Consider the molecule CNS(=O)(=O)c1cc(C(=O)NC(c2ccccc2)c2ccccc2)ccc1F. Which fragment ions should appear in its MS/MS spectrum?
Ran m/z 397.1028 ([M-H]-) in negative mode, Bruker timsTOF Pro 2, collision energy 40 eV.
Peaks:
77.039 6% = C6H5-
93.997 61% = CH4NO2S-
102.035 100% = C7H4N-
104.050 6% = C7H6N-
110.018 28%
111.025 40%
188.019 30% = C7H7FNO2S-
208.077 22% = C14H10NO-
285.118 20%
286.124 14% = C20H16NO-
329.130 10%
329.134 5%
Ion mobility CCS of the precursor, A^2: 201.6
